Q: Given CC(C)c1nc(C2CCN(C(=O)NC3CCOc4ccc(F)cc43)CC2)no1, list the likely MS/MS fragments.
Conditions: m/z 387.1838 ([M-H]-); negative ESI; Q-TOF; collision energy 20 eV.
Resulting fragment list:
86.0613 3 C4H8NO-
111.0249 5 C6H4FO-
111.0562 2 C5H7N2O-
192.0466 3 C10H7FNO2-
194.1298 72 C10H16N3O-
359.1530 39 C18H20FN4O3-
387.1839 100 C20H24FN4O3-
CCS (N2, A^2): 202.2
